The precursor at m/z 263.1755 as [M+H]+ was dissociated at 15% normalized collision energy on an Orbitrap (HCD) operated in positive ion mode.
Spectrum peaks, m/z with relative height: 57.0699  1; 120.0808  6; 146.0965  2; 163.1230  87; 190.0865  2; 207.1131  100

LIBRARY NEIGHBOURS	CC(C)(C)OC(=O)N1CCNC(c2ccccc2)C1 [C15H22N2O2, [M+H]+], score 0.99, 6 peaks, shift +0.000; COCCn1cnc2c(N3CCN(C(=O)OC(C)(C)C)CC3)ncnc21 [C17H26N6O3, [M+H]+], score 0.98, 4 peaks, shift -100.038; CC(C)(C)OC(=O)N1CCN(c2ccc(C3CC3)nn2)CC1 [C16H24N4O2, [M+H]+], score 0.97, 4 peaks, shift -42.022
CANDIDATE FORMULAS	C15H22N2O2 (+0.4 ppm), C8H22N8S (-2.3 ppm), C10H23ClN6 (+3.6 ppm), C12H23FN2O3 (-4.0 ppm)
FORMULA	C15H22N2O2
NEUTRAL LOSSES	C4H8 (butene) to 207.1131, C5H8O2 (a Boc group, as isobutene + CO2) to 163.1230
SMILES	C1(c2ccccc2)CNCCN1C(=O)OC(C)(C)C
